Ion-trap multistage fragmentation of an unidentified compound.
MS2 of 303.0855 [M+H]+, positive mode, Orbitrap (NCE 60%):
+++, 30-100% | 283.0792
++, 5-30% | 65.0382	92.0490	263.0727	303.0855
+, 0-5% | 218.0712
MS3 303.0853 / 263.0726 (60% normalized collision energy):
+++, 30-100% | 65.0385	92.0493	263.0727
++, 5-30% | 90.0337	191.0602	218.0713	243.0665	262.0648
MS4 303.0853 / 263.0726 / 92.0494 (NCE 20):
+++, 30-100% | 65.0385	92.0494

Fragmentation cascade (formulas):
C15H10F3N4+, minus F2H2 gives C15H8FN4+
Question: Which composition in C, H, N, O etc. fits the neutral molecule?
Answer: C15H9F3N4
Question: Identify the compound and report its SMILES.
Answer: FC(F)(F)c1nc2ccc(-c3nc4ccccc4[nH]3)cc2[nH]1
Question: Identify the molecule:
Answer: 2-(trifluoromethyl)-5,2'-bis(1H-benzimidazole)
